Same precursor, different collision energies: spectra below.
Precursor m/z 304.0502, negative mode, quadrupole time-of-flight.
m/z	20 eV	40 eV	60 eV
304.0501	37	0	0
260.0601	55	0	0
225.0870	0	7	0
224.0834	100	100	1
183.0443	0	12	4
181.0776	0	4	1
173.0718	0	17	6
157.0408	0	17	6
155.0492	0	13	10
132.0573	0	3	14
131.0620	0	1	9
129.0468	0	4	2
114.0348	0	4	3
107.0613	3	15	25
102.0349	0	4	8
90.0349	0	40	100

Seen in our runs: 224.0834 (C13H10N3O-) tops the low-energy scan, 90.0349 (C6H4N-) tops the high-energy scan.
In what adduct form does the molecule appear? [M-H]-
Annotated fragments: 260.0601 C13H11ClN3O-; 224.0834 C13H10N3O-; 132.0573 C7H6N3-; 107.0613 C6H7N2-; 90.0349 C6H4N-
Empirical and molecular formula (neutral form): C14H12ClN3O3
Report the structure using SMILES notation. OC(=O)c1cc(Cl)cc(NC(=O)c2cc(C3CC3)[nH]n2)c1
